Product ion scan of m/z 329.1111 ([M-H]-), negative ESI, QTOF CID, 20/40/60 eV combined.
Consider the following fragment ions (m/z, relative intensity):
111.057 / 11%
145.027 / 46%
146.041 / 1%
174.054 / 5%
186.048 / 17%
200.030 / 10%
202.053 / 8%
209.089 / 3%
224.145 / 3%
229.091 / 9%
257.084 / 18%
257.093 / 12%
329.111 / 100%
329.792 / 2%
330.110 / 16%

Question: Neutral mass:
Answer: 330.1191
Question: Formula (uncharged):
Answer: C15H17F3N2O3
Question: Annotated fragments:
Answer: 209.089 C11H11F2N2-, 174.054 C8H7F3N-, 145.027 C7H4F3-
Question: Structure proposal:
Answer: O=C(O)CCN1CCN(C(=O)c2ccc(C(F)(F)F)cc2)CC1
